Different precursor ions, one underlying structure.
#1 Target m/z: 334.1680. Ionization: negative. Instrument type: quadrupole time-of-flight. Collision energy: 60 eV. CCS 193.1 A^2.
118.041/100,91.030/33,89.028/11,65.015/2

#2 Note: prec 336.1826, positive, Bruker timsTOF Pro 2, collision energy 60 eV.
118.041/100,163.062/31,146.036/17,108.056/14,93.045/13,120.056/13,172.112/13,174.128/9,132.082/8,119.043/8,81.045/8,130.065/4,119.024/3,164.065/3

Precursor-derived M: 335.1753 from 334.1680 as [M-H]-, 335.1753 from 336.1826 as [M+H]+.
{"formula": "C19H21N5O", "fragments": "from the [M-H]- precursor, 118.041 C6H4N3-, 89.028 C6H3N-", "smiles": "CC(NC(=O)c1ccc2nncn2c1)c1cccc(N2CCCC2)c1"}
